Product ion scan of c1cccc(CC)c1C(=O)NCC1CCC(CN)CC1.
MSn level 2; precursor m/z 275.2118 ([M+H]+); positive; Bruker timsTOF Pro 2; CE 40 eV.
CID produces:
+++ (> 30 %): 133.0652	105.0704 | ++ (5–30 %): 79.0550	115.0549	91.0549	103.0548	109.1018 | + (≤ 5 %): 77.0393	67.0549	81.0706	150.0918	107.0861
